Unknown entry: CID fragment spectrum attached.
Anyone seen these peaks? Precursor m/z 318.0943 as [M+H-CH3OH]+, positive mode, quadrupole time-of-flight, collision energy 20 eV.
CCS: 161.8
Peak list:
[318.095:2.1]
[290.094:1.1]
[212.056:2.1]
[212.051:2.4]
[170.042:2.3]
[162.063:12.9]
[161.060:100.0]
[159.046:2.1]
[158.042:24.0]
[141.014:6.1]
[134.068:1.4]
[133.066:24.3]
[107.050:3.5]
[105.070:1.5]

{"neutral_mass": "349.1126", "precursor_ion": "C17H14F2NO3+", "fragments": "161.060 C10H9O2+; 158.042 C7H6F2NO+; 141.014 C7H3F2O+", "diagnostic_ions": "107.050 = hydroxybenzyl", "formula": "C18H17F2NO4", "rdbe": "10", "groups": "ester, amide, phenol, methoxy, benzene ring, aryl fluoride", "smiles": "COC(=O)C(CNC(=O)c1c(F)cccc1F)Cc1ccc(O)cc1"}
